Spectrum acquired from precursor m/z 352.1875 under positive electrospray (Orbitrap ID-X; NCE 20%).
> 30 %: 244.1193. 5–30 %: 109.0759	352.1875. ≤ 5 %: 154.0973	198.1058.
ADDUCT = [M+H]+
FORMULA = C18H21N7O
SMILES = c12cnn(C)c1ncnc2N1CCCC(C(=O)Nc2ccc(C)cn2)C1
